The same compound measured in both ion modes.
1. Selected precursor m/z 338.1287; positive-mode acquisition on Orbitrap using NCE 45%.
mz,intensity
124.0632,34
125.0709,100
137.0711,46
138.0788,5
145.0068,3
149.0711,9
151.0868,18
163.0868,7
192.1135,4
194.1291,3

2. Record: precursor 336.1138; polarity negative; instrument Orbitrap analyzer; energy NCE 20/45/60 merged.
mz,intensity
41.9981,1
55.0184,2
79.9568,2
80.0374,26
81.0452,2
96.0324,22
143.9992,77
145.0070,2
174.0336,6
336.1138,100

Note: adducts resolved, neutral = 337.1214 from 338.1287 as [M+H]+, 337.1211 from 336.1138 as [M-H]-.
Identify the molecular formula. C14H19N5O3S. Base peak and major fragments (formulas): from the [M+H]+ precursor, 151.0868 C8H11N2O+, 149.0711 C8H9N2O+, 137.0711 C7H9N2O+, 125.0709 C6H9N2O+, 124.0632 C6H8N2O+. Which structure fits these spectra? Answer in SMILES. COc1ccnc(N2CCN(S(=O)(=O)c3cn[nH]c3C)CC2)c1.
